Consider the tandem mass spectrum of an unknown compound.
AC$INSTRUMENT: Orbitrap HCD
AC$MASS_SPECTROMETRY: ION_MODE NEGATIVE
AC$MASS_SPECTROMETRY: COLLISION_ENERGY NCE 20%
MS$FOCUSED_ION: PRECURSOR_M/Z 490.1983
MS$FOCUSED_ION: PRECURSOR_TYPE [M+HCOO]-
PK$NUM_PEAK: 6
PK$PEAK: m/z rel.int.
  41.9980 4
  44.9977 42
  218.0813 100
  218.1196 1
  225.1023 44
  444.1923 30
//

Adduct [M+HCOO]- -> M = 490.1983 - 44.9982 = 445.2001 Da
74 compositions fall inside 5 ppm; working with C26H27N3O4 (-0.1 ppm; RDBE 15).
The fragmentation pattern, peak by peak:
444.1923 C26H26N3O4-, loss of formic acid from the adduct (CH2O2)
225.1023 C14H13N2O-, loss of C13H15NO5
218.0813 C12H12NO3-, loss of C15H16N2O3
41.9980 CNO-, loss of C26H28N2O5; cyanate
Fragment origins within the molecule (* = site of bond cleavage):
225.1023 *NC(=O)NC(c1ccccc1)c1ccccc1
218.0813 *C1CC(=O)N(c2ccc(OC)c(OC)c2)C1
Confirmed: N(C(=O)NC(c1ccccc1)c1ccccc1)C1CC(=O)N(c2ccc(OC)c(OC)c2)C1 (C26H27N3O4).
